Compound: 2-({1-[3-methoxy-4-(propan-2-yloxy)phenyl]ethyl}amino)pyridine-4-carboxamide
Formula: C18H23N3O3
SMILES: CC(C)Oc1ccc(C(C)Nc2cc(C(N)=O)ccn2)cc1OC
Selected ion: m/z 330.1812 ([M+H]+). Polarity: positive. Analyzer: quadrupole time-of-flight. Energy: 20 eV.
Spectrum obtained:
m/z | intensité
:--- | :---
151.076 | 100
193.123 | 33
164.082 | 9
138.067 | 6
